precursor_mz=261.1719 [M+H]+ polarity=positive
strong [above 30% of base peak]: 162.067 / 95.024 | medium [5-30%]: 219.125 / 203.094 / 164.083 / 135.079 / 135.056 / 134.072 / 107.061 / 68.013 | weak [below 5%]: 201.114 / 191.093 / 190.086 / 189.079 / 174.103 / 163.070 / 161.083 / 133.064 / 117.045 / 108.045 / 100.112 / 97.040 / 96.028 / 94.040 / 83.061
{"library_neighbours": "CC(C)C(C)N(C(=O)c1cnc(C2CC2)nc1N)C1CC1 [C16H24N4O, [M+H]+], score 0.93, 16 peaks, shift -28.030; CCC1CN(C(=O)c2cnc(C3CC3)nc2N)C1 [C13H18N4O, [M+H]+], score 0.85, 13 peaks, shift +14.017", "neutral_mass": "260.1637", "candidate_formulas": "C14H20N4O (+3.5 ppm), C13H24O5 (+8.6 ppm), C7H17FN10 (+9.4 ppm); 9 CHNOPSFCl formulas within 10 ppm", "formula": "C14H20N4O", "fragments": "219.125 C11H15N4O+, 203.094 C10H11N4O+, 190.086 C9H10N4O+, 164.083 C8H10N3O+, 162.067 C8H8N3O+, 134.072 C7H8N3+, 100.112 C6H14N+, 94.040 C4H4N3+", "smiles": "CC(C)N(C(=O)c1cnc(C2CC2)nc1N)C1CC1", "instrument": "Bruker timsTOF Pro 2", "collision_energy": "40 eV", "ccs": "163.3"}
